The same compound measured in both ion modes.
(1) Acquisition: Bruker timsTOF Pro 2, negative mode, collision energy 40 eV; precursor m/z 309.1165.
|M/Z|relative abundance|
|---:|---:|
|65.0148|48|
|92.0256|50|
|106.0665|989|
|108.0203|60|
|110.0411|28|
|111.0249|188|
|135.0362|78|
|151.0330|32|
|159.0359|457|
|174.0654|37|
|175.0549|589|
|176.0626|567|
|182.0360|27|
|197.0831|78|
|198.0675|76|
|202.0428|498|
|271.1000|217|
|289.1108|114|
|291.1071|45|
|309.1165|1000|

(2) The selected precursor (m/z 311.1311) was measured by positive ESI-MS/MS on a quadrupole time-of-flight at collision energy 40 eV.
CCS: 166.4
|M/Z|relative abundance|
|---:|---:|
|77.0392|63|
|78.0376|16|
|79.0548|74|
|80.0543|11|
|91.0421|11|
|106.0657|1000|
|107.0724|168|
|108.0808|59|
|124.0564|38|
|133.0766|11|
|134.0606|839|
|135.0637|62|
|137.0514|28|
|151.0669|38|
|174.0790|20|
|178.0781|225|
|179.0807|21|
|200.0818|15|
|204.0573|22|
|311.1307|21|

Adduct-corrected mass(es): 310.1238 from 309.1165 as [M-H]-; 310.1238 from 311.1311 as [M+H]+.
FORMULA: C17H15FN4O
FRAGMENTS: from the [M-H]- precursor, 289.1108 C17H13N4O-; 202.0428 C10H5FN3O-; 176.0626 C9H7FN3-; 159.0359 C9H4FN2-; 106.0665 C7H8N-
NAME: N-[1-(3-fluorophenyl)-1H-pyrazol-5-yl]-2,6-dimethylpyridine-3-carboxamide
SMILES: Cc1ccc(C(=O)Nc2ccnn2-c2cccc(F)c2)c(C)n1
